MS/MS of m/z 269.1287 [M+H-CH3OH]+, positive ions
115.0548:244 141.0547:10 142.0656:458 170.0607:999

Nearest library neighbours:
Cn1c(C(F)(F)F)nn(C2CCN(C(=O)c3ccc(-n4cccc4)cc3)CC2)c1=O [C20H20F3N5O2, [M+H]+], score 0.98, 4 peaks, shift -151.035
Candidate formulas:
C17H20N2O3 (+0.8 ppm), C12H23F3N2OS (-2.3 ppm), C9H25ClN6OS (-7.6 ppm), C17H20F4 (-8.2 ppm), C10H25N2O6P (+8.7 ppm); 33 CHNOPSFCl formulas within 10 ppm
Identify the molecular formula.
C17H20N2O3
Key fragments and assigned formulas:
170.0607 C11H8NO+, 142.0656 C10H8N+
Proposed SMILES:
COC(=O)C(C)(C)N(C)C(=O)c1cccc2ccc(C)nc12
Instrument:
Bruker timsTOF Pro 2
Energy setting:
40 eV
CCS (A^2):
157.5
